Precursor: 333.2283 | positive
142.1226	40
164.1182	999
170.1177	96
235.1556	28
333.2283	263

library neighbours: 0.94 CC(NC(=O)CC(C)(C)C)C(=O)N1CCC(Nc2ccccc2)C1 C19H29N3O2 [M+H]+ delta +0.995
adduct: [M+H]+
neutral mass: 332.2212
candidate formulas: C18H28N4O2 (-0.6 ppm), C18H36OS2 (+0.8 ppm), C13H29ClN8 (+2.0 ppm), C11H28N10S (-2.7 ppm); 8 CHNOPSFCl formulas within 5 ppm
formula: C18H28N4O2
name: 3,3-DIMETHYL-N-{1-OXO-1-[4-(PYRIDIN-2-YL)PIPERAZIN-1-YL]PROPAN-2-YL}BUTANAMIDE
smiles: CC(NC(=O)CC(C)(C)C)C(=O)N1CCN(c2ccccn2)CC1
instrument: Orbitrap ID-X
collision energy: NCE 20%
